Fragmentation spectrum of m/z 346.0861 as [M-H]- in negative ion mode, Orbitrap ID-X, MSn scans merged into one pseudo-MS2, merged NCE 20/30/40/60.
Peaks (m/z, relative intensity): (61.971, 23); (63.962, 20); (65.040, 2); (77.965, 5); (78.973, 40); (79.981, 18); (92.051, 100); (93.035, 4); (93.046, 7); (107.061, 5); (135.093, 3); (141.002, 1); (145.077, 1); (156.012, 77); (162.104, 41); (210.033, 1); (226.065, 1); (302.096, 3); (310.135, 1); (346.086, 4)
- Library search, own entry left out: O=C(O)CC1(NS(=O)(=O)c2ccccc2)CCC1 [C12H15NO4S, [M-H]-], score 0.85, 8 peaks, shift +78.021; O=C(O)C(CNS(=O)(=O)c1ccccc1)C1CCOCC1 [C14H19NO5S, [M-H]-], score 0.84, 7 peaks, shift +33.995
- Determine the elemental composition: C16H17N3O4S
- Annotated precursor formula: C16H16N3O4S-
- What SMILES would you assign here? Cc1ncc2c(n1)CCC(NS(=O)(=O)c1cccc(C(=O)O)c1)C2
